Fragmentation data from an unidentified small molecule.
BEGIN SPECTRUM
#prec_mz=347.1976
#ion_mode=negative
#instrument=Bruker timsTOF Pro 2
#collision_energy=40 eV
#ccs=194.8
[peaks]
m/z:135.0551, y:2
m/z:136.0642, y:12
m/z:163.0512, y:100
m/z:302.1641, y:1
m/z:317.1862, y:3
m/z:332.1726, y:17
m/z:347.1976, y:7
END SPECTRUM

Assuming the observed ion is [M-H]-, M is 347.1976 + 1.0073 = 348.2049 Da.
formula_candidates=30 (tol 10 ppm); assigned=C19H28N2O4; error=-0.1 ppm; rdbe=7
Working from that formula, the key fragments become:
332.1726 C18H24N2O4-, loss of a methyl radical (CH3)
163.0512 C8H7N2O2-, loss of C11H20O2
136.0642 C7H8N2O-, loss of C12H19O3
So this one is 2-{2,9-dioxaspiro[5.5]undecan-3-yl}-N-(2-ethyl-6-methoxypyridin-3-yl)acetamide, C19H28N2O4, with SMILES CCc1nc(OC)ccc1NC(=O)CC1CCC2(CCOCC2)CO1.
